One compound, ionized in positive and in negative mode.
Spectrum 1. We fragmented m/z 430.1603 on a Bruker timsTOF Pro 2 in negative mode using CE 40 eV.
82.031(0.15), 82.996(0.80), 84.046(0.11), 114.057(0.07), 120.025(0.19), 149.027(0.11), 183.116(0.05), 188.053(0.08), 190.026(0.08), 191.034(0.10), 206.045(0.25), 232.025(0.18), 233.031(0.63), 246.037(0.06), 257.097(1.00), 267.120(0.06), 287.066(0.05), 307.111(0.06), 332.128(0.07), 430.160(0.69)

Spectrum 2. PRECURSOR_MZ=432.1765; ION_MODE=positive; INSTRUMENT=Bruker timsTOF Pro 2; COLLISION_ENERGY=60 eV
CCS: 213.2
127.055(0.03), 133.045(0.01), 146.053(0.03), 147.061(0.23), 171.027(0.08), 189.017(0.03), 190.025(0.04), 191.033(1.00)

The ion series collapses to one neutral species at 431.1676 from 430.1603 as [M-H]-, 431.1692 from 432.1765 as [M+H]+.
formula: C22H26FN3O3S
fragments: from the [M-H]- precursor, 232.025 C12H7FNOS-, 206.045 C11H9FNS-, 120.025 C7H3FN-, 84.046 C4H6NO-, 82.996 C4H3S-
smiles: O=C(CN1CCN(C(=O)C2CCCO2)CC1)NC(c1ccc(F)cc1)c1cccs1
name: N-[(4-fluorophenyl)(thiophen-2-yl)methyl]-2-[4-(oxolane-2-carbonyl)piperazin-1-yl]acetamide
